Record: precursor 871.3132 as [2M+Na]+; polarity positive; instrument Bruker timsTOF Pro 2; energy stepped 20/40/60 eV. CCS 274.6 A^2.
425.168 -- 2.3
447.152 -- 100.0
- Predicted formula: C21H23F3N2O4
- Ring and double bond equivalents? 10
